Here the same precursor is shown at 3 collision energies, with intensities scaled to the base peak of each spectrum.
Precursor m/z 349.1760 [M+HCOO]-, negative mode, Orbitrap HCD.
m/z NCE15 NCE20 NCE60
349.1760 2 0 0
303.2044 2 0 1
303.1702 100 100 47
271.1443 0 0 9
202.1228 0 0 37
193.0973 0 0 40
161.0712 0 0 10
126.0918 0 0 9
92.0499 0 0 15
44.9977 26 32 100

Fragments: 303.1702 C17H23N2O3-; 202.1228 C13H16NO-; 193.0973 C10H13N2O2-; 92.0499 C6H6N-
Formula: C17H24N2O3
Smiles: COCCNC(=O)c1cccc(NC(=O)C2CCCCC2)c1
